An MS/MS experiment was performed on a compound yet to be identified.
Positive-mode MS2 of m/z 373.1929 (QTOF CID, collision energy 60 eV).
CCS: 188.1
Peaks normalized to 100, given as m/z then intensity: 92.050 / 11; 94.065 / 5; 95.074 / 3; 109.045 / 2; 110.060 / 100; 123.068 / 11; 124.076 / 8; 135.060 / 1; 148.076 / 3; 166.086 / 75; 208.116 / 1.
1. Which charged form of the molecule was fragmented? [M+H]+
2. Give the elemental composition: C21H25FN2O3
3. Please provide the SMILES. Cc1ccn(CC(C)(O)C(=O)N2CCC(c3ccccc3F)CC2)c(=O)c1
